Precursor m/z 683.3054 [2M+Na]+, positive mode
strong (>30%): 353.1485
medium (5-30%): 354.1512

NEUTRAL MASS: 330.1580
FORMULA: C18H22N2O4
RDBE: 9
INSTRUMENT: Bruker timsTOF Pro 2
COLLISION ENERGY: 40 eV
CCS: 264.2
